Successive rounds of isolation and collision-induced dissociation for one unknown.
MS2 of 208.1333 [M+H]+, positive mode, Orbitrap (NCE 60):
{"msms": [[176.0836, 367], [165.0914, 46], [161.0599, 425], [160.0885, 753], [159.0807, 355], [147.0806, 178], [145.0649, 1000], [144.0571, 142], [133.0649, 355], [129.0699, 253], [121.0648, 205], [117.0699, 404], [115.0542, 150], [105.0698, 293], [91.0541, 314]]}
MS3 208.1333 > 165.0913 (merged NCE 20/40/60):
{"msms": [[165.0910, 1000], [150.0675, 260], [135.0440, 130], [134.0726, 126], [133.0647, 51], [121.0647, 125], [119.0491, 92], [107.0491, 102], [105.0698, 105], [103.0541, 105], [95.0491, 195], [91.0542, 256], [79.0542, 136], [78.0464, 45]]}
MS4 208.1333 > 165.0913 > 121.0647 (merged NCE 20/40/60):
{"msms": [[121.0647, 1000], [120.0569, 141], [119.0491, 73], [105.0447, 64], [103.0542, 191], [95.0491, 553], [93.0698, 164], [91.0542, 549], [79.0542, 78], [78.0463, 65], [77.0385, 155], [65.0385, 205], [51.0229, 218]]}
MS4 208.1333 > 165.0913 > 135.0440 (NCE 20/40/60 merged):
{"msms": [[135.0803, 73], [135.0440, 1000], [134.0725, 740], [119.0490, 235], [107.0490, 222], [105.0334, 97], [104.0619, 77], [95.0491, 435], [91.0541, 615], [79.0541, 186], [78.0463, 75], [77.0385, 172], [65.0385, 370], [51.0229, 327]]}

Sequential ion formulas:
C12H18NO2+ -(C2H5N)-> C10H13O2+ -(C2H4O)-> C8H9O+
C12H18NO2+ -(C2H5N)-> C10H13O2+ -(C2H6)-> C8H7O2+
1. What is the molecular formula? C12H17NO2
2. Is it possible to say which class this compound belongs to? Organoheterocyclic compounds / Tetrahydroisoquinolines
3. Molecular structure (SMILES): COc1cc2c(cc1OC)C(C)NCC2
4. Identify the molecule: Salsolidine
